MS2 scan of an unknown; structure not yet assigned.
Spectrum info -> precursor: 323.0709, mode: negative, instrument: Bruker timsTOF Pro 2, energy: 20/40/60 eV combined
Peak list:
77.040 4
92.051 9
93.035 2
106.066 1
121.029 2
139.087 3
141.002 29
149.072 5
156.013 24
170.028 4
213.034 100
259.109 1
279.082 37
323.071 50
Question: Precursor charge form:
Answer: [M-H]-
Question: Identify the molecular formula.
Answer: C14H16N2O5S
Question: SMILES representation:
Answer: O=C(CNS(=O)(=O)c1ccc(C(=O)O)cc1)NC1C=CCC1
